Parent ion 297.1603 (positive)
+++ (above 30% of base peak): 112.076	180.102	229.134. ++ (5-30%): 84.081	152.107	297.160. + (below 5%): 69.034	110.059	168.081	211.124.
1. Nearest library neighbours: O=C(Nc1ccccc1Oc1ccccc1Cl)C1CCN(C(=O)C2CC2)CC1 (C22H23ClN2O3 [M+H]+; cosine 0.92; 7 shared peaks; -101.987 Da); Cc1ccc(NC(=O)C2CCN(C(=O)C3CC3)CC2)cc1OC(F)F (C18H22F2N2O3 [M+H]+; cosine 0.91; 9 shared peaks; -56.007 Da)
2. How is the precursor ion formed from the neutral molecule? [M+H]+
3. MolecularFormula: C18H20N2O2
4. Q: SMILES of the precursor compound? C1CN(C(=O)C2CC2)CCC1C(=O)Nc1cccc(C#C)c1
5. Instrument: Bruker timsTOF Pro 2
6. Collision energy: 20 eV
7. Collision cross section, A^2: 176.4
